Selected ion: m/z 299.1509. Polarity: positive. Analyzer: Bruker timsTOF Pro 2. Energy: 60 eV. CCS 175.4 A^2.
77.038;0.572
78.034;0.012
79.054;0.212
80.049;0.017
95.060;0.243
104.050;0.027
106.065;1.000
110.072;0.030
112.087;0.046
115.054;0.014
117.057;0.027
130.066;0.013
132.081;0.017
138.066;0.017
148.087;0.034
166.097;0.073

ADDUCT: [M+H]+
FORMULA: C16H18N4O2
FRAGMENTS: 166.097 C8H12N3O+, 106.065 C7H8N+, 95.060 C5H7N2+, 79.054 C6H7+, 77.038 C6H5+
RDBE: 10
SMILES: Cc1n[nH]c(C)c1NC(=O)C1CC(=O)N(c2ccccc2)C1
